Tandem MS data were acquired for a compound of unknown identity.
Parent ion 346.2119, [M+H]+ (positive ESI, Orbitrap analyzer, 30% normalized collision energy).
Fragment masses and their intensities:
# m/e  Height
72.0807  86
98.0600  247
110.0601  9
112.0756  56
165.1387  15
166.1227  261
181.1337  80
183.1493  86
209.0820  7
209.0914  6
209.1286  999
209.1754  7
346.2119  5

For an [M+H]+ ion, the uncharged species has mass 346.2119 - 1.0073 = 345.2046 Da.
Neutral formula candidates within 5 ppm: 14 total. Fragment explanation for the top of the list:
C14H28ClN7O +0.7 ppm, 99%
C13H28N7O2P +1.2 ppm, 99%
C19H27N3O3 -1.8 ppm, 99%
C12H24FN9O2 +2.7 ppm, 99%
Equal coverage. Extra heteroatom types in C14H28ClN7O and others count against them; C19H27N3O3 stands (-1.8 ppm, RDBE 8).
Can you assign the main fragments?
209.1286 C11H17N2O2+, loss of C8H11NO
183.1493 C10H19N2O+, loss of C9H9NO2
181.1337 C10H17N2O+, loss of C9H11NO2
166.1227 C10H16NO+, loss of C9H12N2O2
112.0756 C6H10NO+, loss of C13H18N2O2
98.0600 C5H8NO+, loss of C14H20N2O2
72.0807 C4H10N+, loss of C15H18N2O3
Fragment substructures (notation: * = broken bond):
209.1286 *C(=O)N1CCC(C(=O)N2CCCC2)CC1
183.1493 *N1CCC(C(=O)N2CCCC2)CC1
181.1337 *N1CCC(C(=O)N2CCCC2)CC1
166.1227 *CCC(CC*)C(=O)N1CCCC1
Best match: O=C(NCCc1cccc(O)c1)N1CCC(C(=O)N2CCCC2)CC1 [C19H27N3O3]
